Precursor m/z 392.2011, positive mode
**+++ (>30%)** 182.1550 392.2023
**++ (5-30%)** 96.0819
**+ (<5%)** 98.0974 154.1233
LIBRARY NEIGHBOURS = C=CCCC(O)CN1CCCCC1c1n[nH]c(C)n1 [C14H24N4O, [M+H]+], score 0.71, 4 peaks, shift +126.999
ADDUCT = [M+H]+
FORMULA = C20H29N3O3S
FRAGMENTS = 182.1550 C11H20NO+, 98.0974 C6H12N+, 96.0819 C6H10N+
SMILES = C1CN(CC(=O)Nc2ccccc2SCC(N)=O)CCC1C1CCCOC1
NAME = 2-[(2-{2-[4-(oxan-3-yl)piperidin-1-yl]acetamido}phenyl)sulfanyl]acetamide
INSTRUMENT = Bruker timsTOF Pro 2
COLLISION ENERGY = stepped 20/40/60 eV
CCS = 201.4
